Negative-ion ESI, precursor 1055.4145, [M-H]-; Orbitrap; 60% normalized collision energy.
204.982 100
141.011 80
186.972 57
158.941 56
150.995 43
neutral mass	1056.4252
formula	C52H74Cl2O18
fragments	204.982 C8H7Cl2O2-, 186.972 C8H5Cl2O-
rdbe	15
np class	Polyketides / Macrolides / Ansa macrolides
smiles	CCc1c(Cl)c(O)c(Cl)c(O)c1C(=O)OC1C(C)OC(OCC2=CC=CCC(O)C(C)=CC(CC)C(OC3OC(C)(C)C(OC(=O)C(C)C)C(O)C3O)C(C)=CC(C)=CCC(C(C)O)OC2=O)C(OC)C1O
name	Fidaxomicin
reported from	Dactylosporangium aurantiacum, Actinoplanes deccanensis
